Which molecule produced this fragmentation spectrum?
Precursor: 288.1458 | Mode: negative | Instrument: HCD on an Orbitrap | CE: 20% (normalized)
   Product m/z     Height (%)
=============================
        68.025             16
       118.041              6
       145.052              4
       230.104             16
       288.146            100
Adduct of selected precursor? [M-H]-. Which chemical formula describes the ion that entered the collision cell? C14H18N5O2-. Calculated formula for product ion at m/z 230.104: C11H12N5O-. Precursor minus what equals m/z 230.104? C3H6O. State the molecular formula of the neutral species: C14H19N5O2. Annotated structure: n1(-c2ccc(C(=O)NC(C)(C)C(C)(C)O)cn2)cncn1.
